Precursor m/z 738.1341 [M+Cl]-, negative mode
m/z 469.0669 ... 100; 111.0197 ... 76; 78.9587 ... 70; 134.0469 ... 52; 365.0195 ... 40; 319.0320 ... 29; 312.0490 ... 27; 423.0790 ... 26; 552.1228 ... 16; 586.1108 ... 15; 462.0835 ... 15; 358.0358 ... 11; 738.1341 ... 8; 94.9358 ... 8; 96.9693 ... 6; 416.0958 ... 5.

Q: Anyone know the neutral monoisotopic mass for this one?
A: 703.1673
Q: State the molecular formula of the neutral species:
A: C25H34N7O13PS
Q: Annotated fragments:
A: 134.0469 C5H4N5-, 111.0197 C4H3N2O2-, 96.9693 H2O4P-, 78.9587 O3P-
Q: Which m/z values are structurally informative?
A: 134.0469 = deprotonated adenine, 96.9693 = dihydrogen phosphate, 78.9587 = metaphosphate
Q: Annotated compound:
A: Inarigivir soproxil
Q: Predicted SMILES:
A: COC1C(OP(=O)(OCC2OC(n3cnc4c(N)ncnc43)CC2O)SCOC(=O)OC(C)C)C(CO)OC1n1ccc(=O)[nH]c1=O
Q: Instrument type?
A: Orbitrap ID-X, MSn scans merged into one pseudo-MS2
Q: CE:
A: merged NCE 15/20/40/60
